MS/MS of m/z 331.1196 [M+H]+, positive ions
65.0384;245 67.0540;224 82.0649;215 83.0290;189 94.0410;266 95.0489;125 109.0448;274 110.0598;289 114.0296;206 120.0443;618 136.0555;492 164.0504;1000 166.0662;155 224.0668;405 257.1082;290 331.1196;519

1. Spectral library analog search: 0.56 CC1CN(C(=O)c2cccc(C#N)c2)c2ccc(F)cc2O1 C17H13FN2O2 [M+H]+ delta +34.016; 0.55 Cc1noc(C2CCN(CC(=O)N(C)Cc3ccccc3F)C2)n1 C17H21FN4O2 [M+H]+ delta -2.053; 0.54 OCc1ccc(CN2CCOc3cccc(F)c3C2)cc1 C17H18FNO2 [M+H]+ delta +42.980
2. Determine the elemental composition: C16H15FN4O3
3. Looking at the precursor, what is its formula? C16H16FN4O3+
4. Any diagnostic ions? 109.0448 = fluorobenzyl
5. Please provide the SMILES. C(=O)(Nc1cccc(F)c1C)c1cn(CC(O)c2ccco2)nn1
6. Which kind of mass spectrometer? Orbitrap ID-X, MSn scans merged into one pseudo-MS2
7. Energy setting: merged NCE 15/20/30/40/60
